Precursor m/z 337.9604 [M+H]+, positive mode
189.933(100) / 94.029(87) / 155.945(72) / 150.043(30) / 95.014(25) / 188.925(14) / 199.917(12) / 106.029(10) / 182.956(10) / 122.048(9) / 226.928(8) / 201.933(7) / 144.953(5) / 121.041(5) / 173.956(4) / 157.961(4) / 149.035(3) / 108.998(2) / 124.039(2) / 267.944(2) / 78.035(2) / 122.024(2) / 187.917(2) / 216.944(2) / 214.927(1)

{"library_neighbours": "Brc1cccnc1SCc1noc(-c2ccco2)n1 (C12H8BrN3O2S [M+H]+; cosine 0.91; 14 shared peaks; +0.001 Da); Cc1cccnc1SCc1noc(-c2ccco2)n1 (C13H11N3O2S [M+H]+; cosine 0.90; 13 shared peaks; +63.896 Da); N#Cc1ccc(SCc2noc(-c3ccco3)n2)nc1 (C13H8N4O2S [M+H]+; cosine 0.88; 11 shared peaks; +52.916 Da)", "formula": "C12H8BrN3O2S", "smiles": "Brc1ccc(SCc2noc(-c3ccco3)n2)nc1", "name": "5-bromo-2-({[5-(furan-2-yl)-1,2,4-oxadiazol-3-yl]methyl}sulfanyl)pyridine", "instrument": "Bruker timsTOF Pro 2", "collision_energy": "40 eV", "ccs": "161.0"}
